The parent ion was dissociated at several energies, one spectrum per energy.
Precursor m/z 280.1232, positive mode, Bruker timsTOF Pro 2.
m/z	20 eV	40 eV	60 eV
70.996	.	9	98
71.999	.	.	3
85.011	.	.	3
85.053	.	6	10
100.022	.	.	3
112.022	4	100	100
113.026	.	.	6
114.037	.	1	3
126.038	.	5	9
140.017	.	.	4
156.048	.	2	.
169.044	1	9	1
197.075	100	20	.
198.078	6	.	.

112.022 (C5H6NS+) becomes the base peak at high energy, while 197.075 (C9H13N2OS+) holds that role at low energy.
- Selected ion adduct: [M+H]+
- Write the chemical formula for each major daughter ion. 197.075 C9H13N2OS+, 112.022 C5H6NS+
- Composition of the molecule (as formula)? C12H17N5OS
- Predicted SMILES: Cc1nc(CN2CCOCC2c2ncnn2C)cs1
